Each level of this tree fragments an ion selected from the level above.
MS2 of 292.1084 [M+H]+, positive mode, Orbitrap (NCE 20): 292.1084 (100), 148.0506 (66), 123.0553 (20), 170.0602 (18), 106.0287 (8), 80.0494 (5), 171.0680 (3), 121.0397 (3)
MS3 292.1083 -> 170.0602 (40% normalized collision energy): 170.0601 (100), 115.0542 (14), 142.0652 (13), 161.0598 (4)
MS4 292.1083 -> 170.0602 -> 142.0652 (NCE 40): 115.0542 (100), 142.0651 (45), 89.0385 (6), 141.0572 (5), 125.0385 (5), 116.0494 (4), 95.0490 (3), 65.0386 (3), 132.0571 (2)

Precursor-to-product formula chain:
C17H14N3O2+ -(C6H6N2O)-> C11H8NO+ -(CO)-> C10H8N+
{"formula": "C17H13N3O2", "smiles": "O=C(NN=Cc1c(O)ccc2ccccc12)c1ccncc1"}
